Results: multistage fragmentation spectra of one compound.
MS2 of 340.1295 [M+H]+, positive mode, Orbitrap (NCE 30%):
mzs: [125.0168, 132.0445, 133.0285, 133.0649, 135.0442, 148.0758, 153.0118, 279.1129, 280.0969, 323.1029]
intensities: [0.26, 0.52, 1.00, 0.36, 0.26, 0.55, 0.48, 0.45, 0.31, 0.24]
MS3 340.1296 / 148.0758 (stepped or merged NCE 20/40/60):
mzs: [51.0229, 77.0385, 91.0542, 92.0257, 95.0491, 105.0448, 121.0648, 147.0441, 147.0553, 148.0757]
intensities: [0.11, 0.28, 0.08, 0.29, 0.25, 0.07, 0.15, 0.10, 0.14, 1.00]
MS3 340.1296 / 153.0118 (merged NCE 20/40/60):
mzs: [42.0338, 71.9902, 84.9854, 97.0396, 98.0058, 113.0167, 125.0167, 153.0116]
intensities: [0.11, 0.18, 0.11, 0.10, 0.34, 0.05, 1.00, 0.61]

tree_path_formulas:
C18H18N3O4+, minus C9H8N2O3 gives C9H10NO+
What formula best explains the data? C18H17N3O4
Give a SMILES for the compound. O=C1OC(CC(=NNC(N)=O)c2ccc(OC)cc2)c2ccccc21
